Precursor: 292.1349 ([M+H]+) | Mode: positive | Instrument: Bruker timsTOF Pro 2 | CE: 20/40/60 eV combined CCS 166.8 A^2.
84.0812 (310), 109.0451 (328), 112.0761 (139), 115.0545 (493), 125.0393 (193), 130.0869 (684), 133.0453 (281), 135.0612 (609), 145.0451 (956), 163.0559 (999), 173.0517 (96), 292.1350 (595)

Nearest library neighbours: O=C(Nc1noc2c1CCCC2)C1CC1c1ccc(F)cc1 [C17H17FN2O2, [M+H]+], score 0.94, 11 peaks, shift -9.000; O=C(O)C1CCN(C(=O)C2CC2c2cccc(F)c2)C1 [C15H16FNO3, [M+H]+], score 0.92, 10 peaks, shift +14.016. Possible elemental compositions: C7H20F2N5O3P (+1.5 ppm), C16H18FNO3 (+1.9 ppm), C13H19F2NO4 (-2.0 ppm), C11H19ClFN5O (+4.8 ppm), C16H21NO2S (-5.8 ppm); 22 CHNOPSFCl formulas within 10 ppm. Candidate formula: C16H18FNO3. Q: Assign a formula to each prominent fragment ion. 163.0559 C10H8FO+; 145.0451 C10H6F+; 135.0612 C9H8F+; 133.0453 C9H6F+; 130.0869 C6H12NO2+; 115.0545 C9H7+; 109.0451 C7H6F+; 84.0812 C5H10N+. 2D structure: CC1(C(=O)O)CCN(C(=O)C2CC2c2cccc(F)c2)C1.
